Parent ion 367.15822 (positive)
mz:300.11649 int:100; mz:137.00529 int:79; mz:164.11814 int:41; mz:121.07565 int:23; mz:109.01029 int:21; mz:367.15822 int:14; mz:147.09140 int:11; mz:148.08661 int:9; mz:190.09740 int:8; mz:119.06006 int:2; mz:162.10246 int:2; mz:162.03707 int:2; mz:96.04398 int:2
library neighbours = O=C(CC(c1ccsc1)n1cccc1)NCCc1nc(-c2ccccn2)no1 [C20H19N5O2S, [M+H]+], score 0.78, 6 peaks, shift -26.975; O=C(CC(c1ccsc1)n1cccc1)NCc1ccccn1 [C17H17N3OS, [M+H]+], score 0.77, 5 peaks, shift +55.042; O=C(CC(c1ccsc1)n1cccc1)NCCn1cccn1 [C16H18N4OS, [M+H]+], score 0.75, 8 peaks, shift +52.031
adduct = [M+H]+
formula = C20H22N4OS
fragments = 300.11649 C16H18N3OS+, 164.11814 C9H14N3+, 137.00529 C7H5OS+
groups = amide, pyridine, piperazine, thiophene
smiles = C1CN(C(=O)CC(c2cccs2)n2cccc2)CCN1c1ccccn1
instrument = Orbitrap ID-X
collision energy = merged NCE 15/20/60
